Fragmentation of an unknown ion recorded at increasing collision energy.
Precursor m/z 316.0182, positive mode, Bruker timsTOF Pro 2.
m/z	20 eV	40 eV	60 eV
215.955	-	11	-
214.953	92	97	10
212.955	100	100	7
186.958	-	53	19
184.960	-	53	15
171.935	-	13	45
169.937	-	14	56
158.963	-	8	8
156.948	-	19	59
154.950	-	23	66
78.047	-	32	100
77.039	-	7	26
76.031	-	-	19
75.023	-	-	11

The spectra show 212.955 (C8H6BrO2+) as the strongest signal at low energy, with 78.047 (C6H6+) taking its place at high energy.
Adduct: [M+H]+
Fragments: 212.955 C8H6BrO2+, 184.960 C7H6BrO+, 169.937 C6H3BrO+, 154.950 C6H4Br+, 78.047 C6H6+, 77.039 C6H5+, 76.031 C6H4+, 75.023 C6H3+
Formula: C12H14BrNO4
Smiles: COc1cc(C(=O)N(C)CCC(=O)O)ccc1Br
